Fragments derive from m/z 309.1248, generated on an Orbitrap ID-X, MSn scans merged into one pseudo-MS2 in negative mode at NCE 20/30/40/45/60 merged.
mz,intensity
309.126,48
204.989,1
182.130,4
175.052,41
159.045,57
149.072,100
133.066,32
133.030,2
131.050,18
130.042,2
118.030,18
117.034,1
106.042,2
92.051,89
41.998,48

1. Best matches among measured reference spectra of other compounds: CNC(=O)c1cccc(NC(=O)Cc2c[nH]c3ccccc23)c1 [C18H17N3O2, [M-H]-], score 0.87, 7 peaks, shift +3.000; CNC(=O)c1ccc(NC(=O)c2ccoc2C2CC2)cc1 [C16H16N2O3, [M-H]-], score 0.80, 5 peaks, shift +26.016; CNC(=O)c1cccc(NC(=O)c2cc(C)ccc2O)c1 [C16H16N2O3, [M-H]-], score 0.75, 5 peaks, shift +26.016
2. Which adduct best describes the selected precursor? [M-H]-
3. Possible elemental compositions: C10H20ClFN6O2 (+0.2 ppm), C18H18N2O3 (+1.1 ppm), C16H20F2N2S (+1.8 ppm), C6H18F4N8S (+3.1 ppm); 21 CHNOPSFCl formulas within 5 ppm
4. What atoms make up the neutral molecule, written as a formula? C18H18N2O3
5. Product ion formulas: 159.045 C10H7O2-, 149.072 C8H9N2O-, 92.051 C6H6N-
6. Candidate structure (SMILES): CNC(=O)c1cccc(NC(=O)C2CCOc3ccccc32)c1
